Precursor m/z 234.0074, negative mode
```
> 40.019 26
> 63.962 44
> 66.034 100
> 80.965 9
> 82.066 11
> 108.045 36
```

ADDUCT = [M-H]-
FORMULA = C7H9NO6S
FRAGMENTS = 108.045 C6H6NO-, 82.066 C5H8N-, 66.034 C4H4N-, 63.962 O2S-, 40.019 C2H2N-
RDBE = 4
SMILES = NC1(C(=O)O)CS(=O)(=O)C2C(C(=O)O)C21
INSTRUMENT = Orbitrap ID-X
COLLISION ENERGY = NCE 60
